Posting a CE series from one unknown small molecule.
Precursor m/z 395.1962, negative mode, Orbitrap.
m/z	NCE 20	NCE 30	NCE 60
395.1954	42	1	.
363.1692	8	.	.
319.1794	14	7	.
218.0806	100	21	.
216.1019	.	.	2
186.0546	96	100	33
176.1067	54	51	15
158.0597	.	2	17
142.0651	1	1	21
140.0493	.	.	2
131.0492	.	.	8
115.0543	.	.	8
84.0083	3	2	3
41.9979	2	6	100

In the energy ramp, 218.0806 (C12H12NO3-) starts as the base peak and 41.9979 (CNO-) ends as it.
Ion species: [M-H]-. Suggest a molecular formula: C23H28N2O4. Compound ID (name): methyl N-((4-tert-butylphenyl)carbonyl)phenylalanylglycinate. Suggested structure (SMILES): COC(=O)CNC(=O)C(Cc1ccccc1)NC(=O)c1ccc(C(C)(C)C)cc1.
